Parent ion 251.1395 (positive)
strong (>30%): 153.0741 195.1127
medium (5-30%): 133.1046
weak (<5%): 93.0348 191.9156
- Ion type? [M+H-H2O]+
- Monoisotopic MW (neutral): 268.1423
- Which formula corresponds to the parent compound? C13H20N2O4
- Peak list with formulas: 195.1127 C10H15N2O2+
- Proposed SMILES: OC(=O)C(C)C(C)NC(=O)c1cc(C(C)(C)C)on1
- Instrument: Bruker timsTOF Pro 2
- Which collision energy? 20 eV
- Collision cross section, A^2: 167.5
